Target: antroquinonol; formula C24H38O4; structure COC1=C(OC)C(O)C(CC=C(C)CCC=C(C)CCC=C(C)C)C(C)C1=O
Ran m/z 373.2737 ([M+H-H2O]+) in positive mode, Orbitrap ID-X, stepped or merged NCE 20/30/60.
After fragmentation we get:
m/z=55.0542, I=28
m/z=67.0543, I=29
m/z=69.0698, I=36
m/z=79.0543, I=27
m/z=81.0699, I=41
m/z=95.0854, I=30
m/z=109.0651, I=51
m/z=109.1009, I=30
m/z=137.0600, I=97
m/z=169.0859, I=100
m/z=181.0857, I=71
m/z=373.2747, I=78
